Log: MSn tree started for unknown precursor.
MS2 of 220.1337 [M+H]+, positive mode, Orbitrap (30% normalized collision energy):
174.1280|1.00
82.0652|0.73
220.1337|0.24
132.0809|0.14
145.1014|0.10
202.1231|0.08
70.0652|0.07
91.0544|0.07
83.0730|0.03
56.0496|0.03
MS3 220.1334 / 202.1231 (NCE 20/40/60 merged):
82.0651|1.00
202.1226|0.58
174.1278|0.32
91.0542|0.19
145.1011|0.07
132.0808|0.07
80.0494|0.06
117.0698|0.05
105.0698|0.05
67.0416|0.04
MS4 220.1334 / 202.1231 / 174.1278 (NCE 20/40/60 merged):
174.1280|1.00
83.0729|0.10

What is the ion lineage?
C13H18NO2+, minus H2O gives C13H16NO+, minus CO gives C12H16N+
Question: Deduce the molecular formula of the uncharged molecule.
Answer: C13H17NO2
Question: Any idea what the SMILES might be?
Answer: O=C(O)C(c1ccccc1)C1CCNCC1
Question: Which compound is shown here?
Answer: a-Phenyl-4-piperidineacetic acid
